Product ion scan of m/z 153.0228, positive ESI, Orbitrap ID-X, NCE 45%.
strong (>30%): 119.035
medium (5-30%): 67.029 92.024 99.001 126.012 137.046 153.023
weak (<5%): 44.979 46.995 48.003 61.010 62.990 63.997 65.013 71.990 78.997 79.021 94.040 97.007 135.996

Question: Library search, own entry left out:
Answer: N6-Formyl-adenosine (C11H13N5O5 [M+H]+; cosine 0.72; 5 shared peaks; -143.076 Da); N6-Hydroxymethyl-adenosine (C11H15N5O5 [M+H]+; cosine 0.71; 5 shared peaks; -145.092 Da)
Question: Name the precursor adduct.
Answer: [M+H]+
Question: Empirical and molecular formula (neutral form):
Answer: C5H4N4S
Question: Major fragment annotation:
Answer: 119.035 C5H3N4+
Question: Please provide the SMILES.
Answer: Sc1ncnc2nc[nH]c12
Question: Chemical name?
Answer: mercaptopurine
